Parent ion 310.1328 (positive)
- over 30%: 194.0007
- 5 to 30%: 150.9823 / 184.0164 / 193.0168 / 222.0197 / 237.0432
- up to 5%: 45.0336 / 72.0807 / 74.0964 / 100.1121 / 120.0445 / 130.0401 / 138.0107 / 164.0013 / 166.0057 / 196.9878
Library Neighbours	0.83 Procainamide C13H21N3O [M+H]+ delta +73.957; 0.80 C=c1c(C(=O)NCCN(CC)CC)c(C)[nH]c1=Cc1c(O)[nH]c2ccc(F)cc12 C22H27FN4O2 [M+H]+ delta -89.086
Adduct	[M+H]+
Candidate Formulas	C8H20ClN9S (+1.4 ppm), C11H13F2N9 (-2.2 ppm), C13H16F5N3 (-3.0 ppm), C12H23NO6S (+3.0 ppm), C15H20ClN3O2 (+3.6 ppm); 15 CHNOPSFCl formulas within 5 ppm
Formula	C15H20ClN3O2
Neutral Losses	C4H11N (diethylamine) to 237.0432
Groups	amide, methoxy, tertiary amine, nitrile, benzene ring, aryl chloride
Smiles	CCN(CC)CCNC(=O)c1cc(C#N)c(Cl)cc1OC
Instrument	Orbitrap ID-X
Collision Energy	60% (normalized)
